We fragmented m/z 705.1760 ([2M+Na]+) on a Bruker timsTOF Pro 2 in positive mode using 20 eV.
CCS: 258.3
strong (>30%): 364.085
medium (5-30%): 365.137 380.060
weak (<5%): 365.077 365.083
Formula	C16H15N5O2S
